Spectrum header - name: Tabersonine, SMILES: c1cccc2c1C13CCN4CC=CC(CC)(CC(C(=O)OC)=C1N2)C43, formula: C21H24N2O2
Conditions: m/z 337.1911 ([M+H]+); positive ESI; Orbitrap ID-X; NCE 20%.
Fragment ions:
122.0964	2	C8H12N+
136.1120	5	C9H14N+
228.1021	8	C14H14NO2+
305.1650	19	C20H21N2O+
337.1908	100	C21H25N2O2+
